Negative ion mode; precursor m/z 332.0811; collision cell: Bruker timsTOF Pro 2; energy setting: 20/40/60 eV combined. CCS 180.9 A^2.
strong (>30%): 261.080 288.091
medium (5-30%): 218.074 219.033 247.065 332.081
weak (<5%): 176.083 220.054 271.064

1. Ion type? [M-H]-
2. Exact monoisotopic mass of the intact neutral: 333.0880
3. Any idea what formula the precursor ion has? C16H15ClN3O3-
4. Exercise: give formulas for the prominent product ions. 288.091 C15H15ClN3O-; 271.064 C15H12ClN2O-
5. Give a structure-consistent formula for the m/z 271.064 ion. C15H12ClN2O-
6. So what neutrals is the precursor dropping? CO2 (carbon dioxide) to 288.091
7. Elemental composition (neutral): C16H16ClN3O3
8. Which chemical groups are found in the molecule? carboxylic acid; amide; benzene ring; piperidine; pyrazole; aryl chloride
9. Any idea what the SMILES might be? O=C(O)c1cc(C(=O)N2CCCCC2c2ccc(Cl)cc2)n[nH]1
10. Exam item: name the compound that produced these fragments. 3-[2-(4-chlorophenyl)piperidine-1-carbonyl]-1H-pyrazole-5-carboxylic acid
